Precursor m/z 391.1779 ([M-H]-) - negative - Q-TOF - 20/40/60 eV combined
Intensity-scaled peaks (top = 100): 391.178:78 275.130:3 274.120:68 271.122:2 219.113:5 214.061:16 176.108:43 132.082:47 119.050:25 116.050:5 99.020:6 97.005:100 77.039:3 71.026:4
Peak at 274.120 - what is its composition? C14H16N3O3-
Empirical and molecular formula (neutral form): C22H24N4O3
Which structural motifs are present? urea, benzene ring, morpholine
In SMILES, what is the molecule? CC1CN(C(=O)NCc2nc(Cc3ccccc3)no2)CC(c2ccccc2)O1
